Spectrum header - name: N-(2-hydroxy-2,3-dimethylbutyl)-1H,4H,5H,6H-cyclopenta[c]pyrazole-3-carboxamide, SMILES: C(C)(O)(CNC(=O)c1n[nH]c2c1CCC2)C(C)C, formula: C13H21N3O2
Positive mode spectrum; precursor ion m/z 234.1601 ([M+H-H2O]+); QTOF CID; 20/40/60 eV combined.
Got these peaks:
Mz = [77.040, 135.056, 152.083, 164.082, 234.161]
relInt = [5, 100, 13, 10, 7]
annotation = ["", "C7H7N2O+", "C7H10N3O+", "C8H10N3O+", "C13H20N3O+"]
